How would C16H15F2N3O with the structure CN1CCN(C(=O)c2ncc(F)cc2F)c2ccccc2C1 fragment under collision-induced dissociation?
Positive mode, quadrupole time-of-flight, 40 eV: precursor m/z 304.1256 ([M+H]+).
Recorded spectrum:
m/z 261.084 [5] "C14H11F2N2O+", 247.068 [4] "C13H9F2N2O+", 199.068 [17] "C9H9F2N2O+", 189.103 [27] "C11H13N2O+", 185.053 [22] "C8H7F2N2O+", 162.116 [32] "C10H14N2+", 155.042 [3] "C7H5F2N2+", 147.092 [14] "C9H11N2+", 142.010 [25] "C6H2F2NO+", 132.081 [100] "C9H10N+", 131.073 [6] "C9H9N+", 130.066 [8] "C9H8N+", 128.031 [11], 120.081 [20] "C8H10N+", 117.058 [57] "C8H7N+", 116.031 [4] "C5H4F2N+", 114.015 [23] "C5H2F2N+", 106.066 [4], 105.070 [7] "C8H9+", 91.055 [5] "C7H7+"
